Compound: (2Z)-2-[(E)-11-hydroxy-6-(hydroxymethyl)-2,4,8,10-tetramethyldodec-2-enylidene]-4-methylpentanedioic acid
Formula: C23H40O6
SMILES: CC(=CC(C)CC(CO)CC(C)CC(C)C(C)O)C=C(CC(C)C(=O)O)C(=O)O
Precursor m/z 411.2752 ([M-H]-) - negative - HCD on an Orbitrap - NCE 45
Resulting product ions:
strong (>30%): 71.0498 277.2522 291.2679 293.2836 367.2837
medium (5-30%): 41.0029 43.0185 57.0341 73.0291 139.1123 195.1746 337.2731
